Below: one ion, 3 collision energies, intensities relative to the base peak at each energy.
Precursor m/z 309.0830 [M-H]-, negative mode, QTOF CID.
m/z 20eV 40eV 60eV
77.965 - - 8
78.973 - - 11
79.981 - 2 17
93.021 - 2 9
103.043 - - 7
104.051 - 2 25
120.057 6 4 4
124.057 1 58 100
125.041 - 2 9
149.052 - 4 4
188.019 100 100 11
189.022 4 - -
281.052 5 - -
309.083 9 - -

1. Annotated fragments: 188.019 C7H7FNO2S-, 79.981 H2NO2S-, 78.973 HNO2S-
2. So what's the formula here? C13H15FN4O2S
3. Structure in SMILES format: Cc1cc(F)cc(S(=O)(=O)NC2(c3nnc[nH]3)CCC2)c1
4. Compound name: 3-fluoro-5-methyl-N-[1-(4H-1,2,4-triazol-3-yl)cyclobutyl]benzene-1-sulfonamide
